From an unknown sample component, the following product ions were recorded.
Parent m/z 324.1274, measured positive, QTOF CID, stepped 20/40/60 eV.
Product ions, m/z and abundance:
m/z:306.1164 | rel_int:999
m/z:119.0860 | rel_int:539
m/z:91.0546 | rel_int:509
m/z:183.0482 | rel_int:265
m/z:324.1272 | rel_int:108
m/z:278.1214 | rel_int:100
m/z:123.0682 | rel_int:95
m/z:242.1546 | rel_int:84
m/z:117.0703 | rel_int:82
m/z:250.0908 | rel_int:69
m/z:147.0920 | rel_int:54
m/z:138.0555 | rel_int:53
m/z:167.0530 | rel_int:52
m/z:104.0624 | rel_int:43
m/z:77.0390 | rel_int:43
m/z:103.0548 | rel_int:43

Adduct [M+H]+ -> M = 324.1274 - 1.0073 = 323.1201 Da
Of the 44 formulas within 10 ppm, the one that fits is C16H21NO4S (+3.1 ppm, RDBE 7).
Assigned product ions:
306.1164 C16H20NO3S+, loss of water (H2O)
278.1214 C15H20NO2S+, loss of formic acid (or H2O + CO) (CH2O2)
183.0482 C9H11O2S+, loss of C7H11NO2
119.0860 C9H11+, loss of C7H11NO4S
91.0546 C7H7+, loss of C9H15NO4S; benzyl/tropylium
Likely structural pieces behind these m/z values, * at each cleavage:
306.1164 *C(=O)C1CC2CCC1N2S(=O)(=O)c1cccc(C(C)C)c1
278.1214 *C1CC2CCC1N2S(=O)(=O)c1cccc(C(C)C)c1
183.0482 *S(=O)(=O)c1cccc(C(C)C)c1
119.0860 *c1cccc(C(C)C)c1
Name: 7-[3-(propan-2-yl)benzenesulfonyl]-7-azabicyclo[2.2.1]heptane-2-carboxylic acid; Formula: C16H21NO4S; SMILES: CC(C)c1cccc(S(=O)(=O)N2C3CCC2C(C(=O)O)C3)c1
